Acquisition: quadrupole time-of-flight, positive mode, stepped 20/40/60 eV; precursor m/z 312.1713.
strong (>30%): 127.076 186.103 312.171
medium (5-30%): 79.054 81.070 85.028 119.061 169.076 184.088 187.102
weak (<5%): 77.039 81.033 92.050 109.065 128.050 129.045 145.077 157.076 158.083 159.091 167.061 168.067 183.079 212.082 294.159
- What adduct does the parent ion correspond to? [M+H]+
- Neutral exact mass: 311.1634
- Which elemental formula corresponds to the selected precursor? C18H22N3O2+
- What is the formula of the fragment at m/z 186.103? C11H12N3+
- What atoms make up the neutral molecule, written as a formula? C18H21N3O2
- What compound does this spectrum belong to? N-[4-(4-methylpyrimidin-2-yl)phenyl]-3-(oxolan-2-yl)propanamide
- What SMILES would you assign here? n1ccc(C)nc1-c1ccc(NC(=O)CCC2CCCO2)cc1
